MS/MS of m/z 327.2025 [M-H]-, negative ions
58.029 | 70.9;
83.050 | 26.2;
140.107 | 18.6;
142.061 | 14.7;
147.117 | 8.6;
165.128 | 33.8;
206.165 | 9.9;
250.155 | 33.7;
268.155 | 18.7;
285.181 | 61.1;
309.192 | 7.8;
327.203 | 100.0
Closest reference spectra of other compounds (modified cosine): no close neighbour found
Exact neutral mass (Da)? 328.2111
Candidate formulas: C9H29N8O3P (-0.8 ppm), C10H29ClN8O2 (-1.3 ppm), C14H31F2N2O2P (+2.0 ppm), C15H28N4O4 (-3.9 ppm), C11H24N10O2 (+4.3 ppm); 10 CHNOPSFCl formulas within 5 ppm
Elemental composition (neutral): C15H28N4O4
List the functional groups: carboxylic acid; amide; alcohol; guanidine
Compound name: Peramivir
Propose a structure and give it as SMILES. CCC(CC)C(NC(C)=O)C1C(N=C(N)N)CC(C(=O)O)C1O
Which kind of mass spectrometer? Orbitrap ID-X
Collision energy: 20% (normalized)
